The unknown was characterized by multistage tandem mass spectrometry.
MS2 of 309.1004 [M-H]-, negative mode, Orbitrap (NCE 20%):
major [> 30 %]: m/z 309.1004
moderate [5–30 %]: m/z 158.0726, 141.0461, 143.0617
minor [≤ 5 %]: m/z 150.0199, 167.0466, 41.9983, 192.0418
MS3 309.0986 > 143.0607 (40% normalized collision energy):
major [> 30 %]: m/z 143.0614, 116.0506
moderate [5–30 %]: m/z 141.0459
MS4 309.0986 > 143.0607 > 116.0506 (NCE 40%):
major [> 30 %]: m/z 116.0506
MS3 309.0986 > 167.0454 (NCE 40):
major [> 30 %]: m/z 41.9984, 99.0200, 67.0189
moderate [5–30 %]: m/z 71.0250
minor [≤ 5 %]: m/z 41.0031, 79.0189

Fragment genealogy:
C16H13N4O3- -(C7H6N2O3)-> C9H7N2- -(CHN)-> C8H6N-
C16H13N4O3- -(C9H6N2)-> C7H7N2O3-
Formula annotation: C16H14N4O3
SMILES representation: O=C(CNC(=O)c1ccco1)NN=Cc1c[nH]c2ccccc12
